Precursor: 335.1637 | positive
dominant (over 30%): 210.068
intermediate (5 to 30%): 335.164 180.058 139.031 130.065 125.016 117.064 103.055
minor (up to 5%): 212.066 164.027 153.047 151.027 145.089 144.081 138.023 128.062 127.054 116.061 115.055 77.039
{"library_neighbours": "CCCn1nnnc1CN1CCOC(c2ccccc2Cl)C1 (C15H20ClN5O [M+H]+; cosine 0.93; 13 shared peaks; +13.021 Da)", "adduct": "[M+H]+", "neutral_mass": "334.1560", "formula": "C17H23ClN4O", "smiles": "C1(c2cccc(Cl)c2)CN(Cc2ncnn2CC(C)C)CCO1", "name": "2-(3-chlorophenyl)-4-{[1-(2-methylpropyl)-1H-1,2,4-triazol-5-yl]methyl}morpholine", "instrument": "Bruker timsTOF Pro 2", "collision_energy": "stepped 20/40/60 eV", "ccs": "184.9"}
